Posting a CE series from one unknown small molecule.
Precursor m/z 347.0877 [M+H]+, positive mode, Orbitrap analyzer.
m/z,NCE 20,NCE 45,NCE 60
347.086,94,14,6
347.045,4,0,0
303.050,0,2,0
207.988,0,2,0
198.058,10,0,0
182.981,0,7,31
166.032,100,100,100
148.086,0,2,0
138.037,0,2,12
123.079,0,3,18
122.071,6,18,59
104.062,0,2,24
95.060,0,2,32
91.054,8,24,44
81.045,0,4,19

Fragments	198.058 C9H12NO2S+, 182.981 C7H5NOS2+, 166.032 C8H8NOS+, 138.037 C7H8NS+, 91.054 C7H7+
Formula	C17H18N2O2S2
Smiles	COC(=O)c1c(NC(=S)NCc2ccccc2)sc2c1CCC2
